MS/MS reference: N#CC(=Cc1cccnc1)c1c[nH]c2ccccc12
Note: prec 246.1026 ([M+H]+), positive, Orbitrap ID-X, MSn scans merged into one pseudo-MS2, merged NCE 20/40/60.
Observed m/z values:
<peaks>
163.0544,"5"
190.0654,"7"
191.0732,"13"
192.0810,"17"
201.0576,"6" = C15H7N+
205.0764,"5"
217.0765,"4" = C15H9N2+
218.0843,"22" = C15H10N2+
219.0921,"18" = C15H11N2+
229.0764,"19" = C16H9N2+
244.0878,"5"
246.1028,"100" = C16H12N3+
</peaks>
